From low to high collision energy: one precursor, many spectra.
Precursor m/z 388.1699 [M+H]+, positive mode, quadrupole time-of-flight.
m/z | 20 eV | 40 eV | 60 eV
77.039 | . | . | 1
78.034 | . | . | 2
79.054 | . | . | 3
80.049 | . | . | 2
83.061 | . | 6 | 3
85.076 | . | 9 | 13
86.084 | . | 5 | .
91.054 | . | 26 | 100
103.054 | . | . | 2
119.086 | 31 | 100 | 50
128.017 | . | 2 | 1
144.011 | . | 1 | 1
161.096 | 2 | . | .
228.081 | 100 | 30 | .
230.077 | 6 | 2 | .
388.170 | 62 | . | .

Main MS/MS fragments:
119.086 C9H11+; 85.076 C4H9N2+
Neutral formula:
C20H25N3O3S
Predicted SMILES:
C1CN(S(=O)(=O)c2cccnc2)CCN1C(=O)CC(C)(C)c1ccccc1
